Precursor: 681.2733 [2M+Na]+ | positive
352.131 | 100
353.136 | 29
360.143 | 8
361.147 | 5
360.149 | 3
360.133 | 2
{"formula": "C19H20FNO3", "precursor_ion": "C38H40F2N2NaO6+", "smiles": "COc1cc2c(cc1OC)CN(C(=O)Cc1ccc(F)cc1)CC2", "instrument": "Bruker timsTOF Pro 2", "collision_energy": "20/40/60 eV combined", "ccs": "269.8"}
